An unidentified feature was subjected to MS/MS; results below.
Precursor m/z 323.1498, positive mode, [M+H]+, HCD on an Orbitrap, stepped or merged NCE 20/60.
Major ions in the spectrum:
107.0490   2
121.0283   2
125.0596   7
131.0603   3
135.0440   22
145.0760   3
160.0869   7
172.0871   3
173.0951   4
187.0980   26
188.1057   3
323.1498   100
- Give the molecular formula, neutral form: C18H18N4O2
- Annotation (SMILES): COc1cccc(C(=O)NCc2ccnc(-c3cnn(C)c3)c2)c1
